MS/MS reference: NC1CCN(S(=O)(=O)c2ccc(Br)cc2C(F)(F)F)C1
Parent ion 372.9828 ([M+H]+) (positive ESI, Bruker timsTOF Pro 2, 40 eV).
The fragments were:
355.957=11 C11H10BrF3NO2S+
286.900=57 C7H3BrF3O2S+
248.903=3 C7H3BrFO2S+
222.937=100 C7H3BrF3+
219.934=28
144.020=4
Collision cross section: 169.6
